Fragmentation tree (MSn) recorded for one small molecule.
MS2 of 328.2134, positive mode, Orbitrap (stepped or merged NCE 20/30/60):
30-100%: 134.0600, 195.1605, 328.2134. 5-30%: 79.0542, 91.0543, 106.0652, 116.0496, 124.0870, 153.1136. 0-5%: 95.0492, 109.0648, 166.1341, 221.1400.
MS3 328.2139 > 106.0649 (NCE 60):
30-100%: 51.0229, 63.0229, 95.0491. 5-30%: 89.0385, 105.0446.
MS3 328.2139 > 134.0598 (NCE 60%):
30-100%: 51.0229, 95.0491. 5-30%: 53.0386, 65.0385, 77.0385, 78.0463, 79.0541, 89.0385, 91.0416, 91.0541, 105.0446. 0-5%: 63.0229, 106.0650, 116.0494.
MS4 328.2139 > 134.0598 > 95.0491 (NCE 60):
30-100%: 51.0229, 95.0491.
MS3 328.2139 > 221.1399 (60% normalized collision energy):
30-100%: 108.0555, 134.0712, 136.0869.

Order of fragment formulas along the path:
C18H26N5O+ -(C11H18N4O)-> C7H8N+
C18H26N5O+ -(C10H18N4)-> C8H8NO+ -(C2HN)-> C6H7O+
C18H26N5O+ -(C7H9N)-> C11H17N4O+
Fragmented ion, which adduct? [M+H]+. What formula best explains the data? C18H25N5O. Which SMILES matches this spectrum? CNc1ccccc1C(=O)N1CCCC(c2nncn2C(C)C)C1.
